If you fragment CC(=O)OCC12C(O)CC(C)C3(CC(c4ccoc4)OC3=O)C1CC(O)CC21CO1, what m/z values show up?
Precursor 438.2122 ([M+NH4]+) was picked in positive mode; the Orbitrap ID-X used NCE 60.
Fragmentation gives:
(67.054 46%) = C5H7+ | (79.054 36%) = C6H7+ | (81.033 97%) = C5H5O+ | (91.054 52%) = C7H7+ | (95.049 66%) = C6H7O+ | (105.070 63%) = C8H9+ | (129.070 47%) = C10H9+ | (131.086 45%) = C10H11+ | (141.070 37%) = C11H9+ | (142.078 76%) = C11H10+ |
(143.086 59%) = C11H11+ | (145.101 36%) = C11H13+ | (155.086 66%) | (157.101 100%) | (159.117 47%) | (167.086 39%) | (169.102 61%) | (179.086 36%) | (181.102 48%) | (183.117 48%)
